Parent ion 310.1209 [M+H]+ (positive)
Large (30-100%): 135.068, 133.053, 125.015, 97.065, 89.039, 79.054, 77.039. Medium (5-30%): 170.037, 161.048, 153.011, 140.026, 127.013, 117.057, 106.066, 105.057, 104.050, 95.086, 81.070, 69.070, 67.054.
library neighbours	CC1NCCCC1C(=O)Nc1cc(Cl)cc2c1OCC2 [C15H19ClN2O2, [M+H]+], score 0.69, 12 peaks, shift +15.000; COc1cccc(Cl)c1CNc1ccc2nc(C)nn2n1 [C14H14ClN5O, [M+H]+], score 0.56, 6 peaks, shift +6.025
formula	C16H20ClNO3
fragments	135.068 C8H9NO+; 125.015 C7H6Cl+; 97.065 C6H9O+
diagnostic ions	125.015 = chlorobenzyl, 77.039 = phenyl
smiles	O=C(CCC1CCCOC1)Nc1cc(Cl)cc2c1OCC2
name	N-(5-chloro-2,3-dihydro-1-benzofuran-7-yl)-3-(oxan-3-yl)propanamide
instrument	Bruker timsTOF Pro 2
collision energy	60 eV
ccs	173.2
